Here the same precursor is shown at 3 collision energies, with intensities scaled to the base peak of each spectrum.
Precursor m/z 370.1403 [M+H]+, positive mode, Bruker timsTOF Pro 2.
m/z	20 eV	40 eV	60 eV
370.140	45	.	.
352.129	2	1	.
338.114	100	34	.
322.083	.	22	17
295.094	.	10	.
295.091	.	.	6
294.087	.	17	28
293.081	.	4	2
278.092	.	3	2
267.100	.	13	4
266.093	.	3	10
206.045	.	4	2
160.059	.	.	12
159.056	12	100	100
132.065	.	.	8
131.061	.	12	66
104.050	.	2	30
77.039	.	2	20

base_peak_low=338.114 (C18H16N3O4+); base_peak_high=159.056 (C9H7N2O+)
Composition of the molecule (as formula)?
C19H19N3O5
Structure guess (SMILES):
O(C)C(=O)c1cc(OC)c(OC)cc1NC(=O)c1cn2ccc(C)cc2n1
